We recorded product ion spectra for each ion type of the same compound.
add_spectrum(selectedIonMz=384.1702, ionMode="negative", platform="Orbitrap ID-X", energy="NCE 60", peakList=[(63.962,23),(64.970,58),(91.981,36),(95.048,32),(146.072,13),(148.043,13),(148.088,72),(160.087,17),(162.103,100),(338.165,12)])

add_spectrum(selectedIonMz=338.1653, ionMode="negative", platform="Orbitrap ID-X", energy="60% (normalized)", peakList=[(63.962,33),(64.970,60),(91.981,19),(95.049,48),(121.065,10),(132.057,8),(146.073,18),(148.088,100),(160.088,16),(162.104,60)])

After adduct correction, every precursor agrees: 339.1720 from 384.1702 as [M+HCOO]-, 339.1726 from 338.1653 as [M-H]-.
{"formula": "C15H25N5O2S", "fragments": "from the [M-H]- precursor, 162.104 C9H12N3-; 148.088 C8H10N3-; 95.049 C4H5N3-; 64.970 HO2S-; 63.962 O2S-", "smiles": "Cc1nc(C2CN(S(=O)(=O)N3CCCCC3)CC2C2CC2)n[nH]1"}
